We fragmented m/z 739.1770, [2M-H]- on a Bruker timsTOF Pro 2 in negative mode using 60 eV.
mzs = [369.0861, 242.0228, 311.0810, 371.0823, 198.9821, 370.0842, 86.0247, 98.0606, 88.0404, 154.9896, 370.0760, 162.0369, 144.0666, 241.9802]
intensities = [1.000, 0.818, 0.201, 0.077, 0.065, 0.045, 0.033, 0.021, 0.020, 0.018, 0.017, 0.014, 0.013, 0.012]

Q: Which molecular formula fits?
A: C16H19ClN2O6
Q: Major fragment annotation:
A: 369.0861 C16H18ClN2O6-, 311.0810 C14H16ClN2O4-, 242.0228 C10H9ClNO4-
Q: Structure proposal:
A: CN(CC(=O)O)CC1CN(C(=O)c2cc(Cl)c3c(c2)OCO3)CCO1
